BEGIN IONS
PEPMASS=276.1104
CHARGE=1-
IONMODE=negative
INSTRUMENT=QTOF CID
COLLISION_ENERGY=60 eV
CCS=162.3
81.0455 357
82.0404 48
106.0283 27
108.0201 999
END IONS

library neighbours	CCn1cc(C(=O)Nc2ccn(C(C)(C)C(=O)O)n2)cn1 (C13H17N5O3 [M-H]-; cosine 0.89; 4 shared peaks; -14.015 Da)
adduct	[M-H]-
candidate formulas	C12H15N5O3 (+0.7 ppm), C10H17F2N5S (+1.5 ppm), C8H19F3N3O2P (+3.5 ppm), C10H20N3O4P (-5.3 ppm), C10H12FN9 (-8.3 ppm); 16 CHNOPSFCl formulas within 10 ppm
formula	C12H15N5O3
groups	carboxylic acid, amide, pyrazole
smiles	Cn1cc(C(=O)Nc2ccn(C(C)(C)C(=O)O)n2)cn1
name	2-methyl-2-[3-(1-methyl-1H-pyrazole-4-amido)-1H-pyrazol-1-yl]propanoic acid
